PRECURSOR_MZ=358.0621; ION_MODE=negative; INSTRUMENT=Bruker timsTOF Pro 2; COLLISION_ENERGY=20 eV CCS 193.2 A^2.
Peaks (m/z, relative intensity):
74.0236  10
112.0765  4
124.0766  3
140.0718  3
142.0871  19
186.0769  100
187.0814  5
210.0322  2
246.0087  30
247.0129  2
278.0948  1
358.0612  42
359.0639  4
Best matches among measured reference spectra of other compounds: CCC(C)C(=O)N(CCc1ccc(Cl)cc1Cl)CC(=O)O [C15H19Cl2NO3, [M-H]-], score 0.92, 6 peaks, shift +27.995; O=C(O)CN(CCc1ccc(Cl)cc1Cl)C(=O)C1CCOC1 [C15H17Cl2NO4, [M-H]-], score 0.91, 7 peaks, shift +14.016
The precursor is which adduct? [M-H]-
Candidate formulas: C8H18F4N3O4PS (+0.6 ppm), C16H19Cl2NO4 (+0.7 ppm), C12H17ClF3N3O2S (+3.2 ppm), C10H14ClN9O2S (+3.9 ppm), C19H15ClFNO3 (-8.6 ppm); 118 CHNOPSFCl formulas within 10 ppm
What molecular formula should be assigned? C16H19Cl2NO4
Note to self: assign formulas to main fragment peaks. 246.0087 C10H10Cl2NO2-; 186.0769 C8H12NO4-; 142.0871 C7H12NO2-; 112.0765 C6H10NO-; 74.0236 C2H4NO2-
Identify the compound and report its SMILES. O=C(O)CN(CCc1ccc(Cl)cc1Cl)C(=O)CC1CCOC1
Annotated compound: 2-{N-[2-(2,4-dichlorophenyl)ethyl]-2-(oxolan-3-yl)acetamido}acetic acid
